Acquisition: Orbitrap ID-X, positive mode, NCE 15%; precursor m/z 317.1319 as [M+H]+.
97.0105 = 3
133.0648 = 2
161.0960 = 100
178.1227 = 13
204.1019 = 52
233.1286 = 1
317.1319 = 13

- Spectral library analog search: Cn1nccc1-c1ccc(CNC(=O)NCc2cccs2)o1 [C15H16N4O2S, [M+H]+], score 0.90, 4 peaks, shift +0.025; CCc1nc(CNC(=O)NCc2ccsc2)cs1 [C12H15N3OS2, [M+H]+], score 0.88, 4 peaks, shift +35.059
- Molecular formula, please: C17H20N2O2S
- Give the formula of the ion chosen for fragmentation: C17H21N2O2S+
- Structural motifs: urea; benzene ring; thiophene
- Structure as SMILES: CC(Cc1ccc2c(c1)CCO2)NC(=O)NCc1cccs1
